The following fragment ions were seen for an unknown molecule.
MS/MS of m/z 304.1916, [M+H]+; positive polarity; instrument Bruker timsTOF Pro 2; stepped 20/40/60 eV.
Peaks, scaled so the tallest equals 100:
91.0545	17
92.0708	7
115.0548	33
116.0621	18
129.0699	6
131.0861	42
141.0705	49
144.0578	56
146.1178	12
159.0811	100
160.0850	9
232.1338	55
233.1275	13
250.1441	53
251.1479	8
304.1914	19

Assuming [M+H]+, what neutral mass results? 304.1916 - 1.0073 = 303.1843 Da.
Neutral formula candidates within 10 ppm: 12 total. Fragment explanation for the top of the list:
C18H25NO3 +2.9 ppm, 94%
C8H23F2N7O3 +4.2 ppm, 60%
C12H26N5O2P +6.3 ppm, 46%
C11H22FN7O2 +8.0 ppm, 46%
Top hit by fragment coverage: C18H25NO3 [+2.9 ppm, RDBE 7]
Given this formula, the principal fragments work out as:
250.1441 C14H20NO3+, loss of C4H6
232.1338 C14H18NO2+, loss of C4H8O
159.0811 C11H11O+, loss of C7H15NO2
144.0578 C10H8O+, loss of C8H18NO2
141.0705 C11H9+, loss of C7H17NO3
131.0861 C10H11+, loss of C8H15NO3
115.0548 C9H7+, loss of C9H19NO3
Substructure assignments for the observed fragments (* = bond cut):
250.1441 *OCC(O)CNC(=O)C1CC1c1cccc(C)c1
232.1338 *CC(O)CNC(=O)C1CC1c1cccc(C)c1
159.0811 *C(=O)C1CC1c1cccc(C)c1
144.0578 *C(=O)C1CC1c1cccc(*)c1
Here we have N-[3-(cyclopropylmethoxy)-2-hydroxypropyl]-2-(3-methylphenyl)cyclopropane-1-carboxamide, C18H25NO3, whose SMILES is C1C(C(=O)NCC(O)COCC2CC2)C1c1cccc(C)c1.
